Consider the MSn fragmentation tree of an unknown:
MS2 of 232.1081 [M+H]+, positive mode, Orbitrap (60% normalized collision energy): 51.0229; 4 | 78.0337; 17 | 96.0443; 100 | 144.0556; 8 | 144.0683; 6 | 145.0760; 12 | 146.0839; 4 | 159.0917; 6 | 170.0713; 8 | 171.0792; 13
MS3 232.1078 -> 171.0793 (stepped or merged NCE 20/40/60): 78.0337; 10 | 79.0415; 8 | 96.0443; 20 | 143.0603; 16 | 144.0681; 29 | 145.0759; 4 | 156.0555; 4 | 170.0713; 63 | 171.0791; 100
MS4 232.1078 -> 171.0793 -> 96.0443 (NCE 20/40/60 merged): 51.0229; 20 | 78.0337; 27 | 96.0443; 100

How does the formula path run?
C12H14N3O2+ -(C2H5O2)-> C10H9N3+
Deduce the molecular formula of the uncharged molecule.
C12H13N3O2
Please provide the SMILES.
CC(C)c1cc(C(=O)O)nn1-c1ccccn1
